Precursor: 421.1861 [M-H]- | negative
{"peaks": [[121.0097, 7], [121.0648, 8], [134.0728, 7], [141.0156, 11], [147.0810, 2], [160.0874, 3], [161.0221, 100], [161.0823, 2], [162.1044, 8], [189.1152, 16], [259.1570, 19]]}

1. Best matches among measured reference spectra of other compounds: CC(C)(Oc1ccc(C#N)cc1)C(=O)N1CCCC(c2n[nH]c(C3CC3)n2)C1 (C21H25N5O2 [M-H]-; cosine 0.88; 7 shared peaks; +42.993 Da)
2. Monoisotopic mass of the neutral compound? 422.1930
3. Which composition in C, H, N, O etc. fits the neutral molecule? C21H25F3N4O2
4. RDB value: 10
5. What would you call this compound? 1-[3-(5-cyclopropyl-1H-1,2,4-triazol-3-yl)piperidin-1-yl]-2-methyl-2-[4-(trifluoromethyl)phenoxy]propan-1-one
6. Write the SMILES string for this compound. CC(C)(Oc1ccc(C(F)(F)F)cc1)C(=O)N1CCCC(c2n[nH]c(C3CC3)n2)C1
7. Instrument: Bruker timsTOF Pro 2
8. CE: 60 eV
9. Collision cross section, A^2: 201.7
